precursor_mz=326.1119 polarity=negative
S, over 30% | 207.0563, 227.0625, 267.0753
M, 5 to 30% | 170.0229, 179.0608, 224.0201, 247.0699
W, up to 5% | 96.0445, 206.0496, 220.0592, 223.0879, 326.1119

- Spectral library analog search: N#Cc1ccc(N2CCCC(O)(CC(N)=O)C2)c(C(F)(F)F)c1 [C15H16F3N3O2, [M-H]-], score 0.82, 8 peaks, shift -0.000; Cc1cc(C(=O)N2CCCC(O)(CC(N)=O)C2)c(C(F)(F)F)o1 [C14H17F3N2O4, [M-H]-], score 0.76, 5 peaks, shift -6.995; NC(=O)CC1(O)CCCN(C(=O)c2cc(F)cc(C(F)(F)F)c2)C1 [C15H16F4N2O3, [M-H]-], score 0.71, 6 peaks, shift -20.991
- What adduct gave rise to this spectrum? [M-H]-
- Proposed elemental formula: C15H16F3N3O2
- Which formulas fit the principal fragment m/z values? 267.0753 C13H10F3N2O-; 227.0625 C13H8FN2O-; 170.0229 C8H3F3N-
- what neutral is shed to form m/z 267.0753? C2H5NO
- SMILES: N#Cc1cc(N2CCCC(O)(CC(N)=O)C2)ccc1C(F)(F)F
- Compound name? 2-{1-[3-cyano-4-(trifluoromethyl)phenyl]-3-hydroxypiperidin-3-yl}acetamide
- MS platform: Bruker timsTOF Pro 2
- CE: 20 eV
- CCS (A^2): 169.4
